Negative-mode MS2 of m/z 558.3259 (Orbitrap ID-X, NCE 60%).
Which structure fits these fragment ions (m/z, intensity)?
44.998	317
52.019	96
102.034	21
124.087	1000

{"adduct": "[M+HCOO]-", "formula": "C29H41F2N5O", "precursor_ion": "C30H42F2N5O3-", "class": "Alkaloids and derivatives / Tropane alkaloids", "groups": "amide; tertiary amine; benzene ring; piperidine; pyrrolidine", "smiles": "Cc1nnc(C(C)C)n1C1CC2CCC(C1)N2CCC(NC(=O)C1CCC(F)(F)CC1)c1ccccc1", "name": "Maraviroc"}
